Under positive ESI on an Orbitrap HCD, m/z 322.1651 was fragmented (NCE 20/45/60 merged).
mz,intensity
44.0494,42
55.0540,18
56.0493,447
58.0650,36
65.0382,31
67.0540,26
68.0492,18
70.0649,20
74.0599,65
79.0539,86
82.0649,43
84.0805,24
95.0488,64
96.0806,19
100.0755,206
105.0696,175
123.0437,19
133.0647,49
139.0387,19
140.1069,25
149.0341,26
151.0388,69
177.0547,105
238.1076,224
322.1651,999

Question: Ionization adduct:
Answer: [M+H]+
Question: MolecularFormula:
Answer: C17H23NO5
Question: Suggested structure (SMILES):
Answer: O=C(O)c1ccc(OCC(O)CN2CCOCC23CCC3)cc1
